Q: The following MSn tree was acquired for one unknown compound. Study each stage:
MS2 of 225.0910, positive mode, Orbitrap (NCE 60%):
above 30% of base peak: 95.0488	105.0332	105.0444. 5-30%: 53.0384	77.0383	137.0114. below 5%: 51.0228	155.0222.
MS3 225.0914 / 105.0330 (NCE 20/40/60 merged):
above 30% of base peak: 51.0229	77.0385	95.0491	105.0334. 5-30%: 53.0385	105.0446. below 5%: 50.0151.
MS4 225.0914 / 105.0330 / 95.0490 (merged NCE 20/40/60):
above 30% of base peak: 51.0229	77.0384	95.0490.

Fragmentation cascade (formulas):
C15H13O2+, minus C8H8O gives C7H5O+
Adduct	[M+H]+
Formula	C15H12O2
Smiles	O=C(C=Cc1ccccc1O)c1ccccc1
Name	2-Hydroxychalcone
